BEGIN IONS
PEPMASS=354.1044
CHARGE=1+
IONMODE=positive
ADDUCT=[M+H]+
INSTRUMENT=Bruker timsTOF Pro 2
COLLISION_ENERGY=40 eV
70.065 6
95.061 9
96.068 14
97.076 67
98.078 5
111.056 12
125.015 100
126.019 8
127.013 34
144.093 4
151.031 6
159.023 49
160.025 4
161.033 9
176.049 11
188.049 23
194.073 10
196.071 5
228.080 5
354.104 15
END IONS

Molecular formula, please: C16H20ClN3O2S
Functional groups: sulfonamide, benzene ring, pyrrolidine, pyrazole, aryl chloride
Structure, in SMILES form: Cc1cnn(C)c1S(=O)(=O)N1CCCC1Cc1ccccc1Cl
